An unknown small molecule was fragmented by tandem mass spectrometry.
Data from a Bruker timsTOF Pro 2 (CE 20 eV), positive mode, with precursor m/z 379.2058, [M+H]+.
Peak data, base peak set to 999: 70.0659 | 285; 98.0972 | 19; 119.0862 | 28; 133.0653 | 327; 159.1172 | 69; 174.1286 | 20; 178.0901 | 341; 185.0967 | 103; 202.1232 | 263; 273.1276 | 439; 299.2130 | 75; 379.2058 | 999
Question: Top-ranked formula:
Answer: C20H30N2O3S
Question: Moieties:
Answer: urea, benzene ring, pyrrolidine
Question: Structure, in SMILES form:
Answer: Cc1cccc(C)c1C1CCCN1C(=O)NCC1(S(C)(=O)=O)CCCC1
